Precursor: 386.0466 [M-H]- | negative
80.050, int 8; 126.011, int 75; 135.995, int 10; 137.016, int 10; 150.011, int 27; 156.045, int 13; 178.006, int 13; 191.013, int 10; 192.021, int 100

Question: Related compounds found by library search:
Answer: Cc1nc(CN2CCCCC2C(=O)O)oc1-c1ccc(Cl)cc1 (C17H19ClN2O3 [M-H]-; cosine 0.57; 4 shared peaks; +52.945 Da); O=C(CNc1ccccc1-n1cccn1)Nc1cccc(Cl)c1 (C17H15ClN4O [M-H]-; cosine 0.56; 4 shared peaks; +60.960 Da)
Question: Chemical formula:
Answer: C19H15Cl2N3O2
Question: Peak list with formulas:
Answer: 178.006 C9H5ClNO-; 150.011 C8H5ClN-; 126.011 C6H5ClN-
Question: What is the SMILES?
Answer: Cc1cc(C(=CNc2ccc(Cl)cc2)C(=O)Nc2ccc(Cl)cc2)on1
Question: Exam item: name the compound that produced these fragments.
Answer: CCMI
Question: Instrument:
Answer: Orbitrap ID-X
Question: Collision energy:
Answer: NCE 60
